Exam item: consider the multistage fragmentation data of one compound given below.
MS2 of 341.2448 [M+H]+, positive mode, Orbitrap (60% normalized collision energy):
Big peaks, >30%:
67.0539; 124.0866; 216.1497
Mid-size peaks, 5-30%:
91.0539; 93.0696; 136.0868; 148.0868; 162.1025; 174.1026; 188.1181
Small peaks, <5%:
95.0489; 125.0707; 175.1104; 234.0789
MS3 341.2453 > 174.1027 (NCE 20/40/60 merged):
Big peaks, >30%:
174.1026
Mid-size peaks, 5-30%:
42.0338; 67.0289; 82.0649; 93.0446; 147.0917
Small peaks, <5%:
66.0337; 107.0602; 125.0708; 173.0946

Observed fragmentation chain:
C19H29N6+ -(C9H17N3)-> C10H12N3+
1. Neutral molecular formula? C19H28N6
2. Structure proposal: n1c(C)cc(C)nc1N1C2CCC1CC(n1cc(C(C)(C)C)nn1)C2
